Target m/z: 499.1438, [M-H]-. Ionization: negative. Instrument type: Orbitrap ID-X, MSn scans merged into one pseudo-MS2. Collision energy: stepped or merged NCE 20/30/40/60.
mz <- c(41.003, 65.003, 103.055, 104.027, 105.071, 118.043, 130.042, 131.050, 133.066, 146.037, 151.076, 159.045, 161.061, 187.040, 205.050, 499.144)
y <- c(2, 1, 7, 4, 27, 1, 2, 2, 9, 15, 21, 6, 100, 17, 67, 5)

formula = C22H28O13
groups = carboxylic acid, alcohol, glycoside, benzene ring, furan
smiles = O=C(O)CCc1cc2ccoc2cc1OC1OC(COC2OCC(O)(CO)C2O)C(O)C(O)C1O
